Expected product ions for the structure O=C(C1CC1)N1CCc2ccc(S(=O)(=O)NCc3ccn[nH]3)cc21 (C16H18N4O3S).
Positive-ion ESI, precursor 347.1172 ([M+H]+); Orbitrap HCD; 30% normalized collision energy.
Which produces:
idx	m/z (Th)	height
1	69.0334	9
2	81.0446	100
3	99.0552	13
4	148.0870	2
5	186.0916	3
6	198.1026	19
7	204.1020	29
8	216.1134	7
9	250.0535	4
10	262.0646	15
11	266.1289	5
12	267.0801	24
13	268.0641	18
14	279.0914	12
15	330.0908	7
